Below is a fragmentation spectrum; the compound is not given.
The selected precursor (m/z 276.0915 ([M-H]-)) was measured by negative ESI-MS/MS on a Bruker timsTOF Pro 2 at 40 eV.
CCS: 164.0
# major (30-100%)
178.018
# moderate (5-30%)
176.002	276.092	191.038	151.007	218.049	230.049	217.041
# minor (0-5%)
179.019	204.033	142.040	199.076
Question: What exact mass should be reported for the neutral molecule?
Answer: 277.0982
Question: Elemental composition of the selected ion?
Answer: C14H15ClN3O-
Question: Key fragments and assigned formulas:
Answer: 230.049 C12H9ClN3-; 218.049 C11H9ClN3-; 191.038 C10H8ClN2-; 178.018 C8H5ClN3-; 176.002 C8H3ClN3-
Question: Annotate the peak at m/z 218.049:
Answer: C11H9ClN3-
Question: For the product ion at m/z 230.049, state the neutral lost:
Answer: C2H6O
Question: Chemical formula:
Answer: C14H16ClN3O
Question: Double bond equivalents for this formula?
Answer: 8
Question: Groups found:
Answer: aniline nitrogen, benzene ring, pyrimidine, aryl chloride
Question: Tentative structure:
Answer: Clc1ccc2c(NC3CCCOCC3)ncnc2c1
